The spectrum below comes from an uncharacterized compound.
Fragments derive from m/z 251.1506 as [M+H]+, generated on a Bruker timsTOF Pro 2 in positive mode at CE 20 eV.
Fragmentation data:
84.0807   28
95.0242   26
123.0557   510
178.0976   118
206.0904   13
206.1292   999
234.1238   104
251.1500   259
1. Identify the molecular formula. C12H18N4O2
2. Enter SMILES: CCn1nccc1C(=O)N1CCCCC1C(N)=O
